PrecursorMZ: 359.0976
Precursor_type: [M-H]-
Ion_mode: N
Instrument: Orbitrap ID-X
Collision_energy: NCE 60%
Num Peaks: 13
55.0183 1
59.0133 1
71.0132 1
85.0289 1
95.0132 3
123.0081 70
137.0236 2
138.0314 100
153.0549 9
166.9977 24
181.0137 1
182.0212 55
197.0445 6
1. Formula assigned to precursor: C15H19O10-
2. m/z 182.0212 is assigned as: C8H6O5-
3. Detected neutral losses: C6H10O5 (an anhydrohexose) to 197.0445
4. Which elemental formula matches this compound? C15H20O10
5. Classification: Phenylpropanoids and polyketides > Tannins
6. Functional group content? carboxylic acid; alcohol; methoxy; glycoside; benzene ring
7. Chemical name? Glucosyringic acid
8. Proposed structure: COc1cc(C(=O)O)cc(OC)c1OC1OC(CO)C(O)C(O)C1O
